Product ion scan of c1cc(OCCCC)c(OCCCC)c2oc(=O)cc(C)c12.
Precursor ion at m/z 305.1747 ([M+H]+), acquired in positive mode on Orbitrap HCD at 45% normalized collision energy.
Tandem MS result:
193.050,1000|249.112,162|147.044,110|192.042,84|103.054,47|119.049,28|205.050,23
